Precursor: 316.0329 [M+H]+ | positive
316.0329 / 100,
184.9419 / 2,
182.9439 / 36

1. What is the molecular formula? C16H14BrNO
2. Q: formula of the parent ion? C16H15BrNO+
3. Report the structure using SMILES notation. c1cccc2c1CCN(C(=O)c1ccccc1Br)C2
4. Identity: 2-(2-Bromobenzoyl)-1,2,3,4-tetrahydroisoquinoline
5. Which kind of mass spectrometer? Orbitrap ID-X
6. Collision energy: NCE 20%
